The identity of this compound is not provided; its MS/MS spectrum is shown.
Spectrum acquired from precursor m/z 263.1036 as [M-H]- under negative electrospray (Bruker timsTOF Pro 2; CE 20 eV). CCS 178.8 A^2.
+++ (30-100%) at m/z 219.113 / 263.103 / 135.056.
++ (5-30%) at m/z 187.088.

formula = C13H16N2O4
groups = carboxylic acid, amide, methoxy, pyridine, pyrrolidine
smiles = COC1(C(=O)O)CCN(C(=O)c2cccc(C)n2)C1
